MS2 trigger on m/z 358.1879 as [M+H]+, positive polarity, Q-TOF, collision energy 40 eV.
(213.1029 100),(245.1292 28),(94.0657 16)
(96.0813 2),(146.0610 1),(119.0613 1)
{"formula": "C18H23N5O3", "fragments": "245.1292 C14H17N2O2+, 213.1029 C13H13N2O+, 94.0657 C6H8N+", "groups": "methoxy, tertiary amine, nitrile, benzene ring, pyrrolidine", "smiles": "CCn1c(C2CC(OC)CN2CCOc2ccccc2C#N)n[nH]c1=O"}
